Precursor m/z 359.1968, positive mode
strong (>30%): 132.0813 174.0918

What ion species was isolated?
[M+H]+
Formulas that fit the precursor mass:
C20H26N2O4 (+0.7 ppm), C18H28F2N2OS (+1.3 ppm), C18H23FN6O (-6.2 ppm); 53 CHNOPSFCl formulas within 10 ppm
Candidate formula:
C20H26N2O4
Compound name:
1-[2-(2-acetyl-1,2,3,4-tetrahydroisoquinolin-1-yl)acetamido]cyclohexane-1-carboxylic acid
Enter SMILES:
C1CCCCC1(NC(=O)CC1c2ccccc2CCN1C(C)=O)C(=O)O
Which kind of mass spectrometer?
Bruker timsTOF Pro 2
CE:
40 eV
Collision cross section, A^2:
185.6
